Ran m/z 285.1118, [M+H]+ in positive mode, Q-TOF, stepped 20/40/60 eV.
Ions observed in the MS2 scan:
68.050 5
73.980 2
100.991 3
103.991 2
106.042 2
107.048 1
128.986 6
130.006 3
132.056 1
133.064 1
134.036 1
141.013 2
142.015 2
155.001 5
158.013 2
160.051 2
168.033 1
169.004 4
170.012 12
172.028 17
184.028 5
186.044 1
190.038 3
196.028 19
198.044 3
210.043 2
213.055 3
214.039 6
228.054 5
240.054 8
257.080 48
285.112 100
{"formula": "C12H17ClN4O2", "name": "rac-2-[(4aR,7aS)-octahydropyrrolo[3,4-b][1,4]oxazin-4-yl]-5-chloro-4-ethoxypyrimidine", "smiles": "CCOc1nc(N2CCOC3CNCC32)ncc1Cl"}
